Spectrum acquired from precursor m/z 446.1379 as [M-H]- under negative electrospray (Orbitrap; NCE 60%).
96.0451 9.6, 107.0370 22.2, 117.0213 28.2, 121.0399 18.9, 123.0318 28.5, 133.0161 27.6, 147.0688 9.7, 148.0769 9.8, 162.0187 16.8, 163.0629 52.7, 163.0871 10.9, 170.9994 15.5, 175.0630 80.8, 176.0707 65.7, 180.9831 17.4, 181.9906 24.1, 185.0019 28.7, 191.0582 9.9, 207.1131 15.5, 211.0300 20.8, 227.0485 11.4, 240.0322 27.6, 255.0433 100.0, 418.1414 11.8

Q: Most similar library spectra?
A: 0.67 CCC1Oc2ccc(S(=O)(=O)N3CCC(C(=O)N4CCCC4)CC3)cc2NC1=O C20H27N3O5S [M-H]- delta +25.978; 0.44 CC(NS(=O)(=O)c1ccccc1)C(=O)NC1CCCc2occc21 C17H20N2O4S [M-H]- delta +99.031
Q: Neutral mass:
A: 447.1464
Q: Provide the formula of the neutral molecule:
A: C21H25N3O6S
Q: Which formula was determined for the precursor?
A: C21H24N3O6S-
Q: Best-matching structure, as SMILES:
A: CCC1Oc2ccc(S(=O)(=O)N3CCC(C(=O)NCc4ccco4)CC3)cc2NC1=O
Q: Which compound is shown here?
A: 1-[(2-ETHYL-3-OXO-3,4-DIHYDRO-2H-1,4-BENZOXAZIN-6-YL)SULFONYL]-N-[(FURAN-2-YL)METHYL]PIPERIDINE-4-CARBOXAMIDE
